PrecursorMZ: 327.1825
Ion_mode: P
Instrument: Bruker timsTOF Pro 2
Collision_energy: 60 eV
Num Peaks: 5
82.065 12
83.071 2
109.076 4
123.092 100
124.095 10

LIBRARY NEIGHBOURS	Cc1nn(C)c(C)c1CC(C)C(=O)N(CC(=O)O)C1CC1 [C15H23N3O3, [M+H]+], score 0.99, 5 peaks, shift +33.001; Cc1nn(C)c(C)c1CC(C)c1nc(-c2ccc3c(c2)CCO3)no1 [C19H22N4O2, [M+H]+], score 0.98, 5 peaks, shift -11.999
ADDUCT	[M+H]+
CANDIDATE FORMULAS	C16H27N2O3P (-2.2 ppm), C18H22N4O2 (+2.9 ppm), C15H26ClF3N2 (+4.8 ppm), C13H22F4N4O (+6.9 ppm), C12H27ClN4O4 (+9.6 ppm); 32 CHNOPSFCl formulas within 10 ppm
FORMULA	C18H22N4O2
SMILES	COc1ccc(-c2noc(C(C)Cc3c(C)nn(C)c3C)n2)cc1
